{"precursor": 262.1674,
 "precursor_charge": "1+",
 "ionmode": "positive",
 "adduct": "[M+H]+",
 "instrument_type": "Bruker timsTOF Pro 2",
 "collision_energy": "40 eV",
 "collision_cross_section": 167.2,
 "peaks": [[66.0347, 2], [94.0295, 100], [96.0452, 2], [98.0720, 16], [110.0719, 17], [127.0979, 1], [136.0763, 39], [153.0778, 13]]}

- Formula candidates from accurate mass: C11H24N3O2P (-1.9 ppm), C13H19N5O (+4.5 ppm), C13H27NS2 (+6.2 ppm), C10H23N5OS (-8.5 ppm), C12H23NO5 (+9.6 ppm); 8 CHNOPSFCl formulas within 10 ppm
- What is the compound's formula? C13H19N5O
- Fragment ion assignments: 136.0763 C8H10NO+; 110.0719 C5H8N3+; 94.0295 C5H4NO+
- DBE: 7
- Compound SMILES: Cc1nnc(CNC(=O)c2cccn2C(C)C)n1C
- Which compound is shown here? N-[(4,5-dimethyl-4H-1,2,4-triazol-3-yl)methyl]-1-(propan-2-yl)-1H-pyrrole-2-carboxamide
